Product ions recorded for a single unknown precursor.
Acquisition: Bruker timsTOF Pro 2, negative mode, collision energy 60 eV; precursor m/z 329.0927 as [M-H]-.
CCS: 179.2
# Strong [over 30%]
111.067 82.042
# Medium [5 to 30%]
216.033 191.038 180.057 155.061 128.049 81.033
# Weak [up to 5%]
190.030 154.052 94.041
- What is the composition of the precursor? C15H14ClN6O-
- Which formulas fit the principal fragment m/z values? 216.033 C11H7ClN3-; 191.038 C10H8ClN2-; 155.061 C10H7N2-; 111.067 C4H7N4-; 82.042 C3H4N3-
- Elemental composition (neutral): C15H15ClN6O
- What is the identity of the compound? 2-(3-chlorophenyl)-5-methyl-N-[2-(4H-1,2,4-triazol-3-yl)ethyl]-1H-imidazole-4-carboxamide
- Write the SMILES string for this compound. Cc1[nH]c(-c2cccc(Cl)c2)nc1C(=O)NCCc1nnc[nH]1
